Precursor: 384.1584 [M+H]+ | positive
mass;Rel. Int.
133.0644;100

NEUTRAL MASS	383.1513
CANDIDATE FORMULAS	C20H22ClN5O (-0.4 ppm), C11H23F5N5O2P (+0.4 ppm), C17H31ClFNOS2 (-2.2 ppm); 47 CHNOPSFCl formulas within 5 ppm
FORMULA	C20H22ClN5O
PRECURSOR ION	C20H23ClN5O+
GROUPS	amide; benzene ring; pyridine; aryl chloride
NAME	1-(4-{6-CHLORO-[1,2,4]TRIAZOLO[4,3-A]PYRIDIN-3-YL}-1,4-DIAZEPAN-1-YL)-3-PHENYLPROPAN-1-ONE
SMILES	O=C(CCc1ccccc1)N1CCCN(c2nnc3ccc(Cl)cn23)CC1
INSTRUMENT	Orbitrap ID-X
COLLISION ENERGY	45% (normalized)
